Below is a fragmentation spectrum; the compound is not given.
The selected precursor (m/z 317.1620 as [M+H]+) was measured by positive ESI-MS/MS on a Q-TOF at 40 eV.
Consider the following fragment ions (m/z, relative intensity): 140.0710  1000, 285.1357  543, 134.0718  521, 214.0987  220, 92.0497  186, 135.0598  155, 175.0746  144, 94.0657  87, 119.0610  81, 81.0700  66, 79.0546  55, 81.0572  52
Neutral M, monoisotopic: 316.1535. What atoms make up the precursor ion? C16H21N4O3+. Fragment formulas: 285.1357 C15H17N4O2+, 140.0710 C7H10NO2+, 134.0718 C7H8N3+. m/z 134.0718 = C7H8N3+. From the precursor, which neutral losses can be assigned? CH4O (methanol) to 285.1357. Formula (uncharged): C16H20N4O3. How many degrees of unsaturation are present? 9. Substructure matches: methoxy, carbamate, pyridine, piperidine. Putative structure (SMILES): C1CC(Cc2nc(-c3cccc(C)n3)no2)CCN1C(=O)OC.
